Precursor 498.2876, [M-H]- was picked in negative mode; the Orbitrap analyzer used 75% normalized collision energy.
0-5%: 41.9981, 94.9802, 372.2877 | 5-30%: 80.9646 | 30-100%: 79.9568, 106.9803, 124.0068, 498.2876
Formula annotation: C26H45NO6S
Which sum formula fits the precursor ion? C26H44NO6S-
Compound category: Steroids and steroid derivatives / Bile acids, alcohols and derivatives
Please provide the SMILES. CC(CCC(=O)NCCS(=O)(=O)O)C1CCC2C3C(O)CC4CC(O)CCC4(C)C3CCC12C
Family-level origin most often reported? Hominidae
